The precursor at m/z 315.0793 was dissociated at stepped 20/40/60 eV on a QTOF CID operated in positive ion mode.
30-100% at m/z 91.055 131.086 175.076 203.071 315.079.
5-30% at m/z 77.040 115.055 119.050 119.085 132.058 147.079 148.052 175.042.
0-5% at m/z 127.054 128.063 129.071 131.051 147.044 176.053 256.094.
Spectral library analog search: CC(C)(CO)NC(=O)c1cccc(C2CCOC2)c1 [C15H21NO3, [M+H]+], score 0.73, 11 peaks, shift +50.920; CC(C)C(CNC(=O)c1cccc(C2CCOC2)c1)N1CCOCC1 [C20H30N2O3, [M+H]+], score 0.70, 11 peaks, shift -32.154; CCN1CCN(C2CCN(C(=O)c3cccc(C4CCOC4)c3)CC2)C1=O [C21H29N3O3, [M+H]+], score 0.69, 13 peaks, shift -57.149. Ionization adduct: [M+H-CH3OH]+. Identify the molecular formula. C17H18N2O4S. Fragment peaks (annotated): 203.071 C12H11O3+; 175.076 C11H11O2+; 148.052 C9H8O2+; 147.079 C10H11O+; 132.058 C9H8O+; 131.086 C10H11+; 119.050 C8H7O+; 115.055 C9H7+. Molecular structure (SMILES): CCCc1cc(=O)oc2cc(Oc3nc(C(C)OC)ns3)ccc12.
